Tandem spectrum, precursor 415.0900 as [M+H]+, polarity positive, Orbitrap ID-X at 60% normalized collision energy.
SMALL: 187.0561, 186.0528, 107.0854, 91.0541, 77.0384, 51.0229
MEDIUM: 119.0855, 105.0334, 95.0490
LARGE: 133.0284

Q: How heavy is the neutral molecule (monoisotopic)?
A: 414.0827
Q: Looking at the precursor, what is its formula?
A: C21H14F3N2O4+
Q: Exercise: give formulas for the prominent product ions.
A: 133.0284 C8H5O2+, 105.0334 C7H5O+, 95.0490 C6H7O+
Q: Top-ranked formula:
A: C21H13F3N2O4
Q: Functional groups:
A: ester, lactone, aniline nitrogen, benzene ring, pyridine, trifluoromethyl
Q: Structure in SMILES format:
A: c1(C(F)(F)F)cccc(Nc2ncccc2C(=O)OC2OC(=O)c3ccccc32)c1
Q: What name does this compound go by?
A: Talniflumate
